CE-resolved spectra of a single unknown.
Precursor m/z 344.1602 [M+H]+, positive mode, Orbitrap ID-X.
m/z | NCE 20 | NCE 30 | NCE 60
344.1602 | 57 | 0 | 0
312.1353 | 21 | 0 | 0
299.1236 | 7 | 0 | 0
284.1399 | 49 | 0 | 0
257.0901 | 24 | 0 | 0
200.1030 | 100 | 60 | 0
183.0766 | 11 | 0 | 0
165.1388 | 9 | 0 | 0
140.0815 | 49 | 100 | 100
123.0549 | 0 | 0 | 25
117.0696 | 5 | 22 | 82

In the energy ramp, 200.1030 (C8H14N3O3+) starts as the base peak and 140.0815 (C6H10N3O+) ends as it.
1. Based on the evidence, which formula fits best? C18H21N3O4
2. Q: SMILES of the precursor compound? COC(=O)C(Cc1c[nH]n(C)c1=O)NC(=O)C1Cc2ccccc2C1
